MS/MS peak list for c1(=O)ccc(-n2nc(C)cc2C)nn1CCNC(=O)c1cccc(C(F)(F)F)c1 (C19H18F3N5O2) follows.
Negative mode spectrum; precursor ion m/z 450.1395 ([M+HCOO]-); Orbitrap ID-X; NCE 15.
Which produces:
Tall	189.077 404.133
Medium	44.998
